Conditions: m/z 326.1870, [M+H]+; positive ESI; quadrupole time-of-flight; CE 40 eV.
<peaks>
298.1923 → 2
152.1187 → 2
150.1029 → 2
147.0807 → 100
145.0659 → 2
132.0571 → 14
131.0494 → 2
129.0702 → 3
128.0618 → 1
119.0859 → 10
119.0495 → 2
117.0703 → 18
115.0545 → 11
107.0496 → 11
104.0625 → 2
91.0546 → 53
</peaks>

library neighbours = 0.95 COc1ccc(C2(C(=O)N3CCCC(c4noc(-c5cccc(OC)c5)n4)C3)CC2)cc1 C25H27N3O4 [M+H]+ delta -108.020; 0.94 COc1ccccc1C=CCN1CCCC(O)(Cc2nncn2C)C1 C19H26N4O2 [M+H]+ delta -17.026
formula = C19H23N3O2
smiles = COc1cccc(C2(C(=O)N3CCCC(c4ccn[nH]4)C3)CC2)c1
name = 1-[1-(3-methoxyphenyl)cyclopropanecarbonyl]-3-(1H-pyrazol-5-yl)piperidine
